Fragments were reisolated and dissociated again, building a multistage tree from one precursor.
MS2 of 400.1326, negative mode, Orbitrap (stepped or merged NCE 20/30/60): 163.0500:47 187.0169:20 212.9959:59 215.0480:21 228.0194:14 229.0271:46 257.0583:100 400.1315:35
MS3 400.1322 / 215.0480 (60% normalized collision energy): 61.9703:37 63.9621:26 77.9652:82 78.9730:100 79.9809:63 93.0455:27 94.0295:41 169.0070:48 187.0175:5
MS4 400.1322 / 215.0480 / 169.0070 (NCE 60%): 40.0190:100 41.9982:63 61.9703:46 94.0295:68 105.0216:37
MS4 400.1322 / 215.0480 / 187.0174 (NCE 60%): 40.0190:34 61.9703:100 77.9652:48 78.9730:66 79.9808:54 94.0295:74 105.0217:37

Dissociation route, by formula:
C20H22N3O4S-, minus C12H11NO gives C8H11N2O3S-, minus C2H6O gives C6H5N2O2S-
C20H22N3O4S-, minus C12H11NO gives C8H11N2O3S-, minus C2H4 gives C6H7N2O3S-
ADDUCT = [M-H]-
FORMULA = C20H23N3O4S
SMILES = CCOc1ccc(NC(C)=O)cc1S(=O)(=O)NCCc1c[nH]c2ccccc12
